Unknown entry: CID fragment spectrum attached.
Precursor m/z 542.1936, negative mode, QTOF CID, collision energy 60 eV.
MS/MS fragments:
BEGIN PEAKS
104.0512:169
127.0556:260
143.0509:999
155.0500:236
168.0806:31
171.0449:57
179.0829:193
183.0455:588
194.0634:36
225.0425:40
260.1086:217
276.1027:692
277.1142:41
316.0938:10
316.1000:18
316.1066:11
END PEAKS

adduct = [M+HCOO]-
formula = C29H27N3O5
smiles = O=C(NCc1ccccc1)c1cc2ccccc2cc1OCC(=O)N1CCN(C(=O)c2ccco2)CC1
name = N-benzyl-3-{2-[4-(furan-2-carbonyl)piperazin-1-yl]-2-oxoethoxy}naphthalene-2-carboxamide
